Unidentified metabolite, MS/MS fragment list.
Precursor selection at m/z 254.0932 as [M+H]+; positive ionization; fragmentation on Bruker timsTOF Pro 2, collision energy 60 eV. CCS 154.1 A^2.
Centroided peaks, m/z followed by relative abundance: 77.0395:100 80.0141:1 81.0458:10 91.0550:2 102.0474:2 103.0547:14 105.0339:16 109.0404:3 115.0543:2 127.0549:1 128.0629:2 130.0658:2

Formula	C14H11N3O2
Smiles	O=c1cccnn1Cc1cc(-c2ccccc2)on1
